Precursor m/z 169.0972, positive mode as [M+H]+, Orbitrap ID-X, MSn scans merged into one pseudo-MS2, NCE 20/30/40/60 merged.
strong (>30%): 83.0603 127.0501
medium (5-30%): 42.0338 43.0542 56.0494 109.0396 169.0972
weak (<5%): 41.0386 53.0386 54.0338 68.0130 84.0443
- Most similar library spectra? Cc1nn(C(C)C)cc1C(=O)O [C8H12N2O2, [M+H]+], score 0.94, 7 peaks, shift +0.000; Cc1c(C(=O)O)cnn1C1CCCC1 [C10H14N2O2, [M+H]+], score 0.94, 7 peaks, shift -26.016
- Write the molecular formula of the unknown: C8H12N2O2
- What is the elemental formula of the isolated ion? C8H13N2O2+
- What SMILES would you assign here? Cc1c(C(=O)O)cnn1C(C)C
